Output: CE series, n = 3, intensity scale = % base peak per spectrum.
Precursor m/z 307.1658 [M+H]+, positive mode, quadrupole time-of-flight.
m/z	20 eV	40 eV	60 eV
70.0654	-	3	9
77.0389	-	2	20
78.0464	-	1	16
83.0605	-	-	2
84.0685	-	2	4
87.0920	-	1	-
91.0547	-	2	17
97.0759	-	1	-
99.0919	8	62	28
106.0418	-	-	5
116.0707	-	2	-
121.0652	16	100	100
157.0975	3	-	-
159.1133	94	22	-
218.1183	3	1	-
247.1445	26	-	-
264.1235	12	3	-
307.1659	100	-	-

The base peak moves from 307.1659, C16H23N2O4+, at the lowest energy to 121.0652, C8H9O+, at the highest.
Major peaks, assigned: 264.1235 C14H18NO4+, 247.1445 C14H19N2O2+, 159.1133 C7H15N2O2+, 121.0652 C8H9O+, 99.0919 C5H11N2+, 91.0547 C7H7+, 78.0464 C6H6+, 77.0389 C6H5+. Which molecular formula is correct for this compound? C16H22N2O4. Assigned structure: COc1ccc(CC(=O)N2CCN(CCC(=O)O)CC2)cc1.
